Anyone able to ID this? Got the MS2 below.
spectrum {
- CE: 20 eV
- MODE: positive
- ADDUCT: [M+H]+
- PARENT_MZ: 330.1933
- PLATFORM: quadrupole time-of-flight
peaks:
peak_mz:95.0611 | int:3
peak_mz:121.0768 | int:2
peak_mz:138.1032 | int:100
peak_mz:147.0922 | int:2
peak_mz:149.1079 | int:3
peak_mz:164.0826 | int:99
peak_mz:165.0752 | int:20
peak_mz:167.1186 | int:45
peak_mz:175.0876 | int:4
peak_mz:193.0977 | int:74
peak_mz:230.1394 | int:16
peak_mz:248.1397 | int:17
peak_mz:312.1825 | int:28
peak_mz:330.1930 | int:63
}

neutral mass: 329.1852
neutral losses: H2O (water) to 312.1825
formula: C17H23N5O2
groups: amide; pyrazole
smiles: n1(C)nc(NC(=O)C2CCCOC2c2cnn(C)c2)cc1C1CC1
